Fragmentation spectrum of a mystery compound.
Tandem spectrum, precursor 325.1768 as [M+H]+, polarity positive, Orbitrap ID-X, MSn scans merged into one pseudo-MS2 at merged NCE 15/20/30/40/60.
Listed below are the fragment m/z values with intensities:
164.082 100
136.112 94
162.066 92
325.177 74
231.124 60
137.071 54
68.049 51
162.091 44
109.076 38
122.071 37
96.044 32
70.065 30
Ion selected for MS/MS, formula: C17H21N6O+. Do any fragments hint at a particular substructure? 70.065 = pyrrolinium (proline/pyrrolidine immonium). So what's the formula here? C17H20N6O. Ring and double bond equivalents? 11. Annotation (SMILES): Cc1c(C(=O)N2CC3C4C=CC(C4)C3C2)nnn1-c1cnn(C)c1.
